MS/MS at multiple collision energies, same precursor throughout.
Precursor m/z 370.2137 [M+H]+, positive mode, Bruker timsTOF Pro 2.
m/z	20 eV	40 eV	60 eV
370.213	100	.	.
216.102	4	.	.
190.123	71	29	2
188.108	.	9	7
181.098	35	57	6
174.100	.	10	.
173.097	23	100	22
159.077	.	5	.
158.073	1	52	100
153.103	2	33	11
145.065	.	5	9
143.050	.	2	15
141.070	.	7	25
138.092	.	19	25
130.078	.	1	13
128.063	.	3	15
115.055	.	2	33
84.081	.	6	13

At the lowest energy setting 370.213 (C21H28N3O3+) is the base peak; at the highest, 158.073 (C9H8N3+) is.
Question: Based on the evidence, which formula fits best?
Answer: C21H27N3O3
Question: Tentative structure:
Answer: COc1ccc2c(c1)C1(CC1)CN(C(=O)NC1CC3CCCCN3C1=O)C2
